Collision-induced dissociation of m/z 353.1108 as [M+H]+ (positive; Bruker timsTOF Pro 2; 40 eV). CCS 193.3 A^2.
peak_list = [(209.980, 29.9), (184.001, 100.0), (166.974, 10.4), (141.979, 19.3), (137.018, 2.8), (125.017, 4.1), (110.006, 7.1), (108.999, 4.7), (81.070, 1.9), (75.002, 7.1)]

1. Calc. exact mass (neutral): 352.1028
2. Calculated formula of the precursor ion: C15H21N4O2S2+
3. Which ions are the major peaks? 209.980 C7H4N3OS2+, 184.001 C6H6N3S2+, 166.974 C6H3N2S2+
4. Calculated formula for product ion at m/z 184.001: C6H6N3S2+
5. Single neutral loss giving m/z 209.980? C8H17NO
6. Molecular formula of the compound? C15H20N4O2S2
7. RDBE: 8
8. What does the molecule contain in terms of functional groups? urea; thiophene
9. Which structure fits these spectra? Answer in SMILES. CCOC1CC(CCNC(=O)Nc2nnc(-c3ccsc3)s2)C1
